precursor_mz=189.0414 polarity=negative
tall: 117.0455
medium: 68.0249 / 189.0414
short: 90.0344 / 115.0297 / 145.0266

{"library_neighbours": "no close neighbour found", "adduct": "[M-H]-", "neutral_mass": "190.0491", "formula": "C8H6N4O2", "precursor_ion": "C8H5N4O2-", "groups": "carboxylic acid; pyridine", "smiles": "OC(=O)c1cncc(-n2ccnn2)c1", "instrument": "Orbitrap ID-X", "collision_energy": "merged NCE 15/20/60"}
